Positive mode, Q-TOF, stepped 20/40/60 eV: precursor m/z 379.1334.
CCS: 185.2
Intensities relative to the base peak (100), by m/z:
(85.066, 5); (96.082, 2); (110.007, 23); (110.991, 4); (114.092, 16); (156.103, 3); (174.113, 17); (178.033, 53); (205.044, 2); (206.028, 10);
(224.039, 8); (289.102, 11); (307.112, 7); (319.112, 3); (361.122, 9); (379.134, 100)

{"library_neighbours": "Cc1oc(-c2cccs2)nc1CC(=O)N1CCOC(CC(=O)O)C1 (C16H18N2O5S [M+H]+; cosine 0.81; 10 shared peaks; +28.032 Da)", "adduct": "[M+H]+", "formula": "C18H22N2O5S", "fragments": "178.033 C9H8NOS+; 174.113 C8H16NO3+; 114.092 C6H12NO+", "smiles": "o1c(-c2cccs2)nc(CC(=O)N(CCC(=O)O)CC2CCCO2)c1C"}
